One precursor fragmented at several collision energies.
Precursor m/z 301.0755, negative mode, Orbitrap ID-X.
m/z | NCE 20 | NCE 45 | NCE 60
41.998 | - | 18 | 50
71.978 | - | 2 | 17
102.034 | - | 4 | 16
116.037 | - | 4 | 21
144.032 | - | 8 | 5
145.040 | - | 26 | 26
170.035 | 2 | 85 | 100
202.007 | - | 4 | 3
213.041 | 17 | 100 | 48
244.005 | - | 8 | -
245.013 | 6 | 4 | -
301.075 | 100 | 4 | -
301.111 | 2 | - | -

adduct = [M-H]-
formula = C14H14N4O2S
smiles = CCCCSc1nc(=O)c2nc3ccccc3c(=O)n2[nH]1
